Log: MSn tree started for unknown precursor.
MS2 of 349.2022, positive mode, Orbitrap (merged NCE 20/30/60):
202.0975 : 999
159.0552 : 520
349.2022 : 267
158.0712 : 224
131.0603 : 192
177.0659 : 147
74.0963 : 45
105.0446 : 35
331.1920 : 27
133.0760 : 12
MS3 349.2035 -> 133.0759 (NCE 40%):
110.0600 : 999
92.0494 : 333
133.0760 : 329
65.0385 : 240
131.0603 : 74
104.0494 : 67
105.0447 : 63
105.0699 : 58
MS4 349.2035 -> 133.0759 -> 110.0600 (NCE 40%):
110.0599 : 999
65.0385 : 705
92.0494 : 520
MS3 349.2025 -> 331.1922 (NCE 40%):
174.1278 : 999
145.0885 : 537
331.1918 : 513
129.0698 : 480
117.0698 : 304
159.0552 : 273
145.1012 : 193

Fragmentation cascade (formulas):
C21H25N4O+ -(C13H16N2O)-> C8H9N2+
C21H25N4O+ -(H2O)-> C21H23N4+
What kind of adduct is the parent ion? [M+H]+. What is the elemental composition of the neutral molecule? C21H24N4O. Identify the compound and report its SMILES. CCc1ccc(C2CNCCN2C(=O)c2nc(C)n3ccccc23)cc1.
